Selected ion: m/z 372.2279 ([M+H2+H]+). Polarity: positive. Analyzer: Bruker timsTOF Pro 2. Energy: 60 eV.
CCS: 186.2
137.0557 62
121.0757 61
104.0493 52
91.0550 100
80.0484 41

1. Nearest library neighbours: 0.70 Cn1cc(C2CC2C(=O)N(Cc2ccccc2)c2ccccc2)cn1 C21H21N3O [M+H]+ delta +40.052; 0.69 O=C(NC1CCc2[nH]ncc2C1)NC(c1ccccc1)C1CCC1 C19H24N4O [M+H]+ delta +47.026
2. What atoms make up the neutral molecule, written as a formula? C21H27N3O3
3. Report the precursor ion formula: C21H30N3O3+
4. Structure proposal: CCOc1cc2c(cc1OCC)CN(C(=O)c1cn(C)nc1C1CC1)CC2
